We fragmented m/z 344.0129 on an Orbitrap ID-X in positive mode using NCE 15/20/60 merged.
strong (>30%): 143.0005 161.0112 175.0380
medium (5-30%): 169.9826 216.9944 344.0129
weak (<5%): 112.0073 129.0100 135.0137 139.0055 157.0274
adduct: [M+H]+
formula: C12H11Cl2N5OS
rdbe: 9
groups: amide; aniline nitrogen; benzene ring; pyrazole; aryl chloride
smiles: Cn1cc(Cl)c(C(=O)NNC(=S)Nc2cccc(Cl)c2)n1
name: 2-[(4-chloro-1-methyl-1H-pyrazol-3-yl)carbonyl]-N-(3-chlorophenyl)hydrazinecarbothioamide
